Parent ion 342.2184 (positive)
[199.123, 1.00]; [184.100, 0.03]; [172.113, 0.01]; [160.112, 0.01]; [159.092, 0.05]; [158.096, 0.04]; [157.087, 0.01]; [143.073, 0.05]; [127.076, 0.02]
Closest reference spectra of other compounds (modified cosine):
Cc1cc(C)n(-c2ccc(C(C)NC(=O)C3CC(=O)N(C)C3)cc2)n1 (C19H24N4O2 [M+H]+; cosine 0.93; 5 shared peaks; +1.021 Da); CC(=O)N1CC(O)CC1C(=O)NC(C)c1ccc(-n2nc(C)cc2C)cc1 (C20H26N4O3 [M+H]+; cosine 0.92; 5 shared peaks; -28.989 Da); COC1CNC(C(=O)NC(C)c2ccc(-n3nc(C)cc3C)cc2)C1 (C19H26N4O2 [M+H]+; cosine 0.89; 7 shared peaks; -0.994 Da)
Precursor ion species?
[M+H]+
Monoisotopic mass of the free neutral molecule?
341.2103
Which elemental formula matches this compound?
C20H27N3O2
Top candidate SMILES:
Cc1cc(C)n(-c2ccc(C(C)NC(=O)CCC3CCCO3)cc2)n1
Instrument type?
Bruker timsTOF Pro 2
Which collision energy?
40 eV
CCS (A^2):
178.2
